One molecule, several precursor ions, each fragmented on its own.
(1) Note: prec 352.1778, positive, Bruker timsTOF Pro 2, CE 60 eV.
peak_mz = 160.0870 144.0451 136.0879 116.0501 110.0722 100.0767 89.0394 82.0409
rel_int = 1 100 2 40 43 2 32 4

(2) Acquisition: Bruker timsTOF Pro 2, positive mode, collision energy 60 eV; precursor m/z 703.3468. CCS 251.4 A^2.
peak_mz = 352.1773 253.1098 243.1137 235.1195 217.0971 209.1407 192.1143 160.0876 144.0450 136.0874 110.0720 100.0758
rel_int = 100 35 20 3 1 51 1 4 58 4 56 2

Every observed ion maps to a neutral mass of 351.1705 from 352.1778 as [M+H]+; 351.1698 from 703.3468 as [2M+H]+.
Q: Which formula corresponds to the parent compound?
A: C19H21N5O2
Q: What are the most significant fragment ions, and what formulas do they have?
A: from the [2M+H]+ precursor, 352.1773 C19H22N5O2+; 243.1137 C14H15N2O2+; 209.1407 C10H17N4O+; 144.0450 C9H6NO+; 110.0720 C5H8N3+
Q: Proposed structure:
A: COC1CC(c2nnc3n2CCC3)N(C(=O)c2cc3ccccc3[nH]2)C1
